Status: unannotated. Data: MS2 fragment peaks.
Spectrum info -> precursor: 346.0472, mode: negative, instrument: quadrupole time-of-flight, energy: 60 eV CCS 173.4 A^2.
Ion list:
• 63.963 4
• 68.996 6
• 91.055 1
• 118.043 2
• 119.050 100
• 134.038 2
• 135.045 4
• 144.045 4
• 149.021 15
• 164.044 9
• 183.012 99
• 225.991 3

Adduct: [M-H]-
Precursor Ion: C13H11F3N3O3S-
Formula: C13H12F3N3O3S
Rdbe: 8
Smiles: Cn1cc(NS(=O)(=O)c2ccc3c(c2)CCO3)c(C(F)(F)F)n1
